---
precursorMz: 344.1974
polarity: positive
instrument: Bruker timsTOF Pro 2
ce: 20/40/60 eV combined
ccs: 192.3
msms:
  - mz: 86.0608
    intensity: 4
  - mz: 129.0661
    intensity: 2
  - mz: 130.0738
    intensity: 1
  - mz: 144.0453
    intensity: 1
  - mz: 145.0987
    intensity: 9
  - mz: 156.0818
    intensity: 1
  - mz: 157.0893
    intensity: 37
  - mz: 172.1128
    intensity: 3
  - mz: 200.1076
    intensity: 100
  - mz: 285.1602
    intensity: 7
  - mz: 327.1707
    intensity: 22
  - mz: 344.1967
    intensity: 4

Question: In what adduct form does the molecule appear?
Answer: [M+H]+
Question: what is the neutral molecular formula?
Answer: C19H25N3O3
Question: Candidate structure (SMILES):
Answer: CC(C)(C)c1ccc2[nH]c(C(=O)N3CCOCC3CC(N)=O)cc2c1
